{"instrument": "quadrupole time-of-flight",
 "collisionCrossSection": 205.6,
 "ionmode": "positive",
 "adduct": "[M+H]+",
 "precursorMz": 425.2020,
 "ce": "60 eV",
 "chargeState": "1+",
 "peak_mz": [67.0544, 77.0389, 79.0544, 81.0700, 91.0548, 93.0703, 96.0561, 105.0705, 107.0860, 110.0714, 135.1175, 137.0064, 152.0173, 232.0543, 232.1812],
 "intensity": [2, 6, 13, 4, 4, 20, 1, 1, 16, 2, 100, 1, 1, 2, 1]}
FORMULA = C23H28N4O2S
SMILES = Cn1ccc(NC(=O)c2ccccc2SCC(=O)NC23CC4CC(CC(C4)C2)C3)n1
NAME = 2-({[(adamantan-1-yl)carbamoyl]methyl}sulfanyl)-N-(1-methyl-1H-pyrazol-3-yl)benzamide
